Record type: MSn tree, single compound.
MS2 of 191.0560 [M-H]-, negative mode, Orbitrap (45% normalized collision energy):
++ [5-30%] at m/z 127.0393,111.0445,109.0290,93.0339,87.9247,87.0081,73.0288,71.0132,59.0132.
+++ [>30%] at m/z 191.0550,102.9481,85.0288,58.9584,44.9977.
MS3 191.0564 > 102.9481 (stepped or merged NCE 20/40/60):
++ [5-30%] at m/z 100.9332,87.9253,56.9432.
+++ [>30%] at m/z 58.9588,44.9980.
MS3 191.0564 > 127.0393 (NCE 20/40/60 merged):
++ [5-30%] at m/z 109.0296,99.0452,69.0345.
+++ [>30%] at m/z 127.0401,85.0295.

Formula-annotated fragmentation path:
C7H11O6- -(CH4O3)-> C6H7O3-
Question: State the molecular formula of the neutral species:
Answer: C7H12O6
Question: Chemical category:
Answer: Organooxygen compounds / Alcohols and polyols
Question: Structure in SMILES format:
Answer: O=C(O)C1(O)CC(O)C(O)C(O)C1
Question: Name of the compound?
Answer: quinic acid
